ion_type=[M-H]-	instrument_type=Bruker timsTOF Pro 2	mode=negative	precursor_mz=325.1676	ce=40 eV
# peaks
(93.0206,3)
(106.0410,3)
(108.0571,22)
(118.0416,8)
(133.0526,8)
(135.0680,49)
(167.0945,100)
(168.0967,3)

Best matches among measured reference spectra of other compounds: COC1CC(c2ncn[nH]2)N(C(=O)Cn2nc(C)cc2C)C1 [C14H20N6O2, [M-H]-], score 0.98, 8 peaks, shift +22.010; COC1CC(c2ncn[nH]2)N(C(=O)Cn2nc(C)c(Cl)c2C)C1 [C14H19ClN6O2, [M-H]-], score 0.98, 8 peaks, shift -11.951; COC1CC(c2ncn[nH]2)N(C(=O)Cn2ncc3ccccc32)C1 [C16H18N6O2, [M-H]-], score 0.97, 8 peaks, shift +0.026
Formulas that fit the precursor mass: C15H31FO2S2 (-0.2 ppm), C10H24ClFN8O (+1.0 ppm), C18H22N4O2 (+1.8 ppm); 32 CHNOPSFCl formulas within 10 ppm
What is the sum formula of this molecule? C18H22N4O2
Which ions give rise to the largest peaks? 167.0945 C7H11N4O-; 135.0680 C6H7N4-; 133.0526 C6H5N4-; 118.0416 C6H4N3-; 108.0571 C5H6N3-
Mass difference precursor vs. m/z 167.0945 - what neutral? C11H10O
SMILES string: COC1CC(c2ncn[nH]2)N(C(=O)CCC=Cc2ccccc2)C1
Which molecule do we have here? 1-[(2S,4R)-4-methoxy-2-(1H-1,2,4-triazol-5-yl)pyrrolidin-1-yl]-5-phenylpent-4-en-1-one
